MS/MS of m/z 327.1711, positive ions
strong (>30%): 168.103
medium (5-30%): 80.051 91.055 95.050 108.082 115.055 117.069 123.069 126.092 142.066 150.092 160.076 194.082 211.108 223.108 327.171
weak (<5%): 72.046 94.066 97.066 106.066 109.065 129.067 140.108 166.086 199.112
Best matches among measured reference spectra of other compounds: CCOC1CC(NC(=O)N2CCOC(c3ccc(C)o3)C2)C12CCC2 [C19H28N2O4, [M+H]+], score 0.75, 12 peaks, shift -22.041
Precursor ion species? [M+H]+
MolecularFormula: C19H22N2O3
Inferred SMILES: C1C(c2ccc(C)o2)OCCN1C(=O)NCC1Cc2ccccc21
MS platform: Bruker timsTOF Pro 2
Which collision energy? 20/40/60 eV combined
Collision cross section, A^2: 176.2
